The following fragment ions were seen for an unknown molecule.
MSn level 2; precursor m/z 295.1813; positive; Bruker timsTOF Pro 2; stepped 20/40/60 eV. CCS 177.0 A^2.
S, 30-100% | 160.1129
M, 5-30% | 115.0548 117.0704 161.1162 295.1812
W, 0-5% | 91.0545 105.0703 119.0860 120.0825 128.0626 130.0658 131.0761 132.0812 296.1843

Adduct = [M+H]+
Precursor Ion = C19H23N2O+
Formula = C19H22N2O
Groups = amide, tertiary amine, benzene ring
Smiles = Cc1ccc(NC(=O)C(C)N2CCc3ccccc3C2)cc1
